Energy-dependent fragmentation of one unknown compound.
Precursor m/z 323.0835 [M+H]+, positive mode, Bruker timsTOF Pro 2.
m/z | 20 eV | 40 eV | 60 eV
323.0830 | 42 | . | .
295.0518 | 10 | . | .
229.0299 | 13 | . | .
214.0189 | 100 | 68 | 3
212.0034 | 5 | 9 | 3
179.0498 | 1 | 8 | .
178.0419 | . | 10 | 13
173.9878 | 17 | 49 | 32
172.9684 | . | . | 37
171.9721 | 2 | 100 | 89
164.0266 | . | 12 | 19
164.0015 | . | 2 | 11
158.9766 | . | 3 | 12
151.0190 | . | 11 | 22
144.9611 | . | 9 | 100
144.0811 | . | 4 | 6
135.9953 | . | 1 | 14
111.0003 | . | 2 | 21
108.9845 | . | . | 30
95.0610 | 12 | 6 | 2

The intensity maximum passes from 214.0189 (C10H10Cl2N+) at low energy to 144.9611 (C6H3Cl2+) at high energy.
{"fragments": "295.0518 C13H13Cl2N4+, 229.0299 C10H11Cl2N2+, 214.0189 C10H10Cl2N+, 178.0419 C10H9ClN+, 173.9878 C7H6Cl2N+, 171.9721 C7H4Cl2N+, 164.0266 C9H7ClN+, 158.9766 C7H5Cl2+", "formula": "C15H16Cl2N4", "smiles": "Clc1ccc(N2CCC(NCc3cncnc3)C2)c(Cl)c1"}
